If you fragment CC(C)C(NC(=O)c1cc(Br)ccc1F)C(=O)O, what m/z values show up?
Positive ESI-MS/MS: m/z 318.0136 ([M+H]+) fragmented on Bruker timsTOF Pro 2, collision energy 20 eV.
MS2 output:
109.045 | 21 C7H6F+
157.046 | 309
200.935 | 258 C7H3BrFO+
272.009 | 1000 C11H12BrFNO+
Ion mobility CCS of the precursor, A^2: 159.1
